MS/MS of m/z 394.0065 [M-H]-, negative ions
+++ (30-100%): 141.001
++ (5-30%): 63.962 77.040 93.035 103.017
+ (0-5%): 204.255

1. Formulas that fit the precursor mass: C16H11ClFN3O4S (-1.3 ppm), C15H6N7O5P (-7.7 ppm), C11H17ClF2NO6PS (-8.4 ppm); 205 CHNOPSFCl formulas within 10 ppm
2. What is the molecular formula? C16H11ClFN3O4S
3. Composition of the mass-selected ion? C16H10ClFN3O4S-
4. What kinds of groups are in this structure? ester, benzene ring, pyrazole, aryl fluoride, aryl chloride
5. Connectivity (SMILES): Nc1cc(OC(=O)c2ccc(F)cc2Cl)nn1S(=O)(=O)c1ccccc1
6. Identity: 5-amino-1-(benzenesulfonyl)-1H-pyrazol-3-yl 2-chloro-4-fluorobenzoate
7. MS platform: Bruker timsTOF Pro 2
8. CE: 60 eV
9. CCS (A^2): 176.6
